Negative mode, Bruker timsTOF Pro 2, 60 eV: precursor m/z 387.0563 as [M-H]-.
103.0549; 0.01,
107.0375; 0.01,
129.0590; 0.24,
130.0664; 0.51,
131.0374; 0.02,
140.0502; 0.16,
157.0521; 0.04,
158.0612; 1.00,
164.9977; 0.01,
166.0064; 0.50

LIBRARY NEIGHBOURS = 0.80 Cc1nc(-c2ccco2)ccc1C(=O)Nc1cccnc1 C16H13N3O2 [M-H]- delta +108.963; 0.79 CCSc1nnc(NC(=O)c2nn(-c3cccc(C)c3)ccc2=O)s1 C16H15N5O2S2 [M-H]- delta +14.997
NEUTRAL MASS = 388.0648
CANDIDATE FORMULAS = C15H15F3N4OS2 (-0.9 ppm), C19H17ClN2O3S (-3.3 ppm), C15H19Cl2N4O2P (+3.4 ppm), C16H18Cl2F4O2 (+4.1 ppm), C12H8F4N8O3 (-5.1 ppm); 210 CHNOPSFCl formulas within 10 ppm
FORMULA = C19H17ClN2O3S
RDBE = 12
NAME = N-[4-chloro-3-(methanesulfinylmethyl)phenyl]-6-(furan-2-yl)-2-methylpyridine-3-carboxamide
SMILES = Cc1nc(-c2ccco2)ccc1C(=O)Nc1ccc(Cl)c(CS(C)=O)c1
